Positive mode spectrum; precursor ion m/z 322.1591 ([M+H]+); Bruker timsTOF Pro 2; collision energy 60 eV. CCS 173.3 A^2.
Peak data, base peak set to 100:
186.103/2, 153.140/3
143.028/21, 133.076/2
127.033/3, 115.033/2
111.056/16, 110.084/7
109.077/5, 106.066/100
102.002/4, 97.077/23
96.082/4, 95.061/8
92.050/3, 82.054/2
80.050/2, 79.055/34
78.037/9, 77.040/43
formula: C16H23N3O2S
groups: pyridine, imidazole
smiles: CCCCn1c(S(=O)(=O)Cc2ncccc2C)nc(C)c1C
